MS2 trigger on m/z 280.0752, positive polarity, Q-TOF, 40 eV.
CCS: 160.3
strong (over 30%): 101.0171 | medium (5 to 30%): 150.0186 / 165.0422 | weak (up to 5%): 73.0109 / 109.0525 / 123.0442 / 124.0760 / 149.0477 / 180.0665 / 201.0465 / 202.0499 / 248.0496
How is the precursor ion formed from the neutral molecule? [M+H]+
Formulas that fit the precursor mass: C12H13N3O3S (+0.6 ppm), C20H9NO (-1.8 ppm), C7H16F3N3OS2 (-2.7 ppm), C7H13F4N3O2S (+5.2 ppm); 41 CHNOPSFCl formulas within 10 ppm
Candidate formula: C12H13N3O3S
For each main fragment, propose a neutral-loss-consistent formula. 165.0422 C8H7NO3+, 101.0171 C3H5N2S+
Canonical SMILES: COc1ccc(OC)c(NC(=O)c2snnc2C)c1
